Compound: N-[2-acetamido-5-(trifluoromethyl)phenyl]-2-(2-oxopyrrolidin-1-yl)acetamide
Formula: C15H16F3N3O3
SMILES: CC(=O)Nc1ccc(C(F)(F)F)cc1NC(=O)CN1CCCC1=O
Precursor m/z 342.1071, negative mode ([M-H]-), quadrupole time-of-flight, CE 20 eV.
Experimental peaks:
mass & Int. \\
342.1072 & 100 \\
300.0970 & 81 \\
217.0594 & 18 \\
175.0489 & 6 \\
282.0866 & 5 \\
